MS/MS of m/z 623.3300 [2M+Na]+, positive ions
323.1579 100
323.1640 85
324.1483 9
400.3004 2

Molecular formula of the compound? C15H20N6O
Elemental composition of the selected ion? C30H40N12NaO2+
What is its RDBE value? 9
MS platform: Bruker timsTOF Pro 2
Energy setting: 40 eV
CCS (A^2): 256.4
